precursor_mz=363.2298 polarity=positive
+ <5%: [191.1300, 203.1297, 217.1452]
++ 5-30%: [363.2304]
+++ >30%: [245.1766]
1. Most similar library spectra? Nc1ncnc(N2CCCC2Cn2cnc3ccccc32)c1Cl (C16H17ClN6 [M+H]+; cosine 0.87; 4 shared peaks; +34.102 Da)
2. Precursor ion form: [M+H]+
3. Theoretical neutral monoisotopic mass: 362.2219
4. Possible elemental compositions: C21H26N6 (+1.7 ppm), C17H34N2O4S (-3.9 ppm), C18H32F2N2OS (+6.0 ppm), C12H29F3N6O3 (-7.7 ppm), C21H31FN2S (+9.2 ppm); 32 CHNOPSFCl formulas within 10 ppm
5. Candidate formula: C21H26N6
6. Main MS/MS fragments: 245.1766 C14H21N4+; 217.1452 C12H17N4+; 191.1300 C10H15N4+
7. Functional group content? benzene ring; piperidine; pyrrolidine; imidazole; pyrimidine
8. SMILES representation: c1ccc2c(c1)ncn2CC1CCCN1c1cc(N2CCCCC2)ncn1
9. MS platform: Bruker timsTOF Pro 2
10. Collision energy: stepped 20/40/60 eV
11. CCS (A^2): 182.9
